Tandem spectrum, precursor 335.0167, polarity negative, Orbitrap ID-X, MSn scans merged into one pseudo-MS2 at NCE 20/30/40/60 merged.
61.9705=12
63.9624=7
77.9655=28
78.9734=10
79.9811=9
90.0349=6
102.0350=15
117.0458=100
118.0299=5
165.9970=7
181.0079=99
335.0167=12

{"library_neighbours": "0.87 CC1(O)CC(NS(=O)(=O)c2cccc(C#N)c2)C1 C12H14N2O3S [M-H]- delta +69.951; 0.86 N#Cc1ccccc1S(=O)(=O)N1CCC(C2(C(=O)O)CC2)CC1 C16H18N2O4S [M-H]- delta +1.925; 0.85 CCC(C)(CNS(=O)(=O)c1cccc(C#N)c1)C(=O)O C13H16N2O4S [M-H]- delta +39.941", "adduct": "[M-H]-", "formula": "C14H12N2O4S2", "smiles": "N#Cc1cccc(S(=O)(=O)NC(CC(=O)O)c2ccsc2)c1"}
